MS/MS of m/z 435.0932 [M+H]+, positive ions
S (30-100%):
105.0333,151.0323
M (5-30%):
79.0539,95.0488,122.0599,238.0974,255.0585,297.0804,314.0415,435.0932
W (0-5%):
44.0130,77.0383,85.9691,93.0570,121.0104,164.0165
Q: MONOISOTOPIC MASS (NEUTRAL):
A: 434.0871
Q: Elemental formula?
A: C22H18N4O2S2
Q: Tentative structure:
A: O=C(NC(=S)Nc1ccccc1NC(=S)NC(=O)c1ccccc1)c1ccccc1
Q: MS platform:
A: Orbitrap ID-X
Q: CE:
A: merged NCE 15/20/60
